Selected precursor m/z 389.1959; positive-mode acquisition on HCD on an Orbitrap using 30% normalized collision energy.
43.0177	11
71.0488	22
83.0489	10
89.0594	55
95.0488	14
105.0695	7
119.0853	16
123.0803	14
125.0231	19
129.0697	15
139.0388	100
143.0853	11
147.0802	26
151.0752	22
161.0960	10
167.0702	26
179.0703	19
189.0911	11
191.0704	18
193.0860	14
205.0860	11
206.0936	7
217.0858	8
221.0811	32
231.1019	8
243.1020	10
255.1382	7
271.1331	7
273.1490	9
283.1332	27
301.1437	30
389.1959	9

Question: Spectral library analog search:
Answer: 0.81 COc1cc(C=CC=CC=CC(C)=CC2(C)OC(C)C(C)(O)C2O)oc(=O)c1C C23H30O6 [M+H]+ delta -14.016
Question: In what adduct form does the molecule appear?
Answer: [M+H]+
Question: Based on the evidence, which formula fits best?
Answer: C22H28O6
Question: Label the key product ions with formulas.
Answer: 301.1437 C18H21O4+; 283.1332 C18H19O3+; 167.0702 C9H11O3+; 151.0752 C9H11O2+; 147.0802 C10H11O+; 139.0388 C7H7O3+; 89.0594 C4H9O2+; 71.0488 C4H7O+
Question: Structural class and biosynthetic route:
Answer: Polyketides / Linear polyketides / Linear polyenes
Question: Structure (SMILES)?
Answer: c1(C)c(OC)cc(=O)oc1C=CC=CC=CC=CC1(C)OC(C)C(C)(O)C1O
Question: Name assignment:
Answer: 7-desmethylcitreoviridin
